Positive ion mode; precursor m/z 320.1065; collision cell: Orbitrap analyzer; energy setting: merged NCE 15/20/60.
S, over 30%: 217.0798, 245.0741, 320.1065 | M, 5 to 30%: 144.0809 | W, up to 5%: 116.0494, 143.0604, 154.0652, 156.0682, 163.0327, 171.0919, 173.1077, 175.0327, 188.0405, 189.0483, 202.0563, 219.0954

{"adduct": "[M+H]+", "formula": "C15H17N3O3S", "name": "({[(3-cyano-6,7,8,9-tetrahydro-5H-cyclohepta[b]pyridin-2-yl)sulfanyl]acetyl}amino)acetic acid", "smiles": "N#Cc1cc2c(nc1SCC(=O)NCC(=O)O)CCCCC2"}
